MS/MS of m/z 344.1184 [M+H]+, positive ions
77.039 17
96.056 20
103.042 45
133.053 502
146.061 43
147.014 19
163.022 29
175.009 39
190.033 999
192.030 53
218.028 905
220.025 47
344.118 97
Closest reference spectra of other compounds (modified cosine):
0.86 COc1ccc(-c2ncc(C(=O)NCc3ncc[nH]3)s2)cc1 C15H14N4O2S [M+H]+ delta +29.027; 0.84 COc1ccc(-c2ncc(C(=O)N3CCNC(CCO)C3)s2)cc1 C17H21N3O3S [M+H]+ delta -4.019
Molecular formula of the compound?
C16H17N5O2S
What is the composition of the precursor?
C16H18N5O2S+
Top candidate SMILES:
COc1ccc(-c2ncc(C(=O)N(C)Cc3ncnn3C)s2)cc1
Instrument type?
Bruker timsTOF Pro 2
Which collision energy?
20/40/60 eV combined
Collision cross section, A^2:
185.9
